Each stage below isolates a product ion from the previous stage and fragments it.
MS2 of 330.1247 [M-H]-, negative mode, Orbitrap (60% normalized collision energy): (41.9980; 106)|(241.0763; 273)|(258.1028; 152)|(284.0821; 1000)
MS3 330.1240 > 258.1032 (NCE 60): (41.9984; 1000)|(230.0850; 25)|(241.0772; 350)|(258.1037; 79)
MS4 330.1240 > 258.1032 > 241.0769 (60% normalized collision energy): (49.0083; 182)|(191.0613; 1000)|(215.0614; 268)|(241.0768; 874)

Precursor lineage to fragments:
C20H16N3O2- -(C3H4O2)-> C17H12N3- -(H3N)-> C17H9N2-
Question: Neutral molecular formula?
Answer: C20H17N3O2
Question: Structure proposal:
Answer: CCOC(=O)Nc1cccc(-c2nccc3c2[nH]c2ccccc23)c1
